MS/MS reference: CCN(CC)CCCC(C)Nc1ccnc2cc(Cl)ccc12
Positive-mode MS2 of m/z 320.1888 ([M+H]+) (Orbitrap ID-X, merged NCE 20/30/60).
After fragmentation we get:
(69.0697;112)
(86.0962;341)
(142.1589;486)
(179.0369;317)
(191.0369;198)
(205.0525;62)
(247.0993;999)
(320.1884;448)
